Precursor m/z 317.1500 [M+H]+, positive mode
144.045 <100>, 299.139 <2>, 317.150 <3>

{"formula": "C17H20N2O4", "fragments": "144.045 C9H6NO+", "smiles": "c1c(C(=O)N(CCC(=O)O)C2CCOCC2)ccc2[nH]ccc12", "instrument": "Bruker timsTOF Pro 2", "collision_energy": "20 eV", "ccs": "173.6"}
